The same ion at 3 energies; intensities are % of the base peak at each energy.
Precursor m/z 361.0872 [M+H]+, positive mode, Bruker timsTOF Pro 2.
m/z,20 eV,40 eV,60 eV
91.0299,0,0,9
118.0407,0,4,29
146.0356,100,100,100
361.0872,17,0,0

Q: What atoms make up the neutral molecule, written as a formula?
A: C17H14ClFN4O2
Q: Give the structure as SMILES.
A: O=C(c1cnn2cccnc12)N1CCOC(c2ccc(F)cc2Cl)C1
